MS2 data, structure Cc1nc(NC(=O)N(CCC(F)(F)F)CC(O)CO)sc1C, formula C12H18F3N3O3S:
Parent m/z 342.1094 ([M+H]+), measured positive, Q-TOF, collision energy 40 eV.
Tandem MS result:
(155.0279;100) "C6H7N2OS+";(129.0484;11) "C5H9N2S+";(126.0530;11) "C4H7F3N+";(152.0686;8) "C6H9F3N+";(188.0892;6) "C6H13F3NO2+";(157.0238;5);(87.0266;5);(170.0793;3) "C6H11F3NO+";(128.0170;3);(140.0683;2) "C5H9F3N+"
